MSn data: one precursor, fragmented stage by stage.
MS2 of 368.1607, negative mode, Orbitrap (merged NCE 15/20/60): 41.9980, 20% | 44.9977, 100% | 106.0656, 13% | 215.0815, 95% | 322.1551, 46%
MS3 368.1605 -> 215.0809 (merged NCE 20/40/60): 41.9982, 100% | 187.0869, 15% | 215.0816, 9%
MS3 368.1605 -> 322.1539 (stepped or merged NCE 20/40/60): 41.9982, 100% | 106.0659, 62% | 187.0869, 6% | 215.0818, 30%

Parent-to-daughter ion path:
C20H22N3O4- -(C8H11NO2)-> C12H11N2O2-
C20H22N3O4- -(CH2O2)-> C19H20N3O2-
Adduct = [M+HCOO]-
Formula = C19H21N3O2
Smiles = Cc1ccccc1NC(=O)NCC(O)c1ccc2c(ccn2C)c1
